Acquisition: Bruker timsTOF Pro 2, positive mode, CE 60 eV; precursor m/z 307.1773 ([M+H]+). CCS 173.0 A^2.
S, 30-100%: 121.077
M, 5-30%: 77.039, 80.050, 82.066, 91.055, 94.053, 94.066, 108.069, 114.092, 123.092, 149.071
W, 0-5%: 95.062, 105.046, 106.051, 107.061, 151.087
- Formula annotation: C15H22N4O3
- Canonical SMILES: CCc1nnc(C)cc1C(=O)N1CCCC1(COC)C(N)=O
